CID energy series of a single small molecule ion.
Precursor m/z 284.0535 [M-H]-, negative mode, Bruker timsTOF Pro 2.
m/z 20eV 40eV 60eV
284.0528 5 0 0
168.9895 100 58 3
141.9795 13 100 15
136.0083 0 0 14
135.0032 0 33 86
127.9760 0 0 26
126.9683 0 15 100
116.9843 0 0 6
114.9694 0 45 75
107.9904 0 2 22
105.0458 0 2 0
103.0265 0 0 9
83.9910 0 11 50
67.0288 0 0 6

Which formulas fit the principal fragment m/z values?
168.9895 C6H5N2S2-, 141.9795 C5H4NS2-
Top-ranked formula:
C11H15N3O2S2
Proposed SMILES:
Cc1cc2sc(NC(=O)NC(C)(C)CO)nc2s1
